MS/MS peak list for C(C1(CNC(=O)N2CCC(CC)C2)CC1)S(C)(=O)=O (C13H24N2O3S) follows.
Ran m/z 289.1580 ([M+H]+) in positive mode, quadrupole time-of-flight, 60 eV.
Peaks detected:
65.039 5
77.038 4
78.043 4
79.055 17
81.001 9
81.071 14
82.065 13
83.086 42
84.045 16
84.055 5
84.081 26
93.057 7
96.081 7
98.097 100
100.112 87
126.092 18
Collision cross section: 167.4
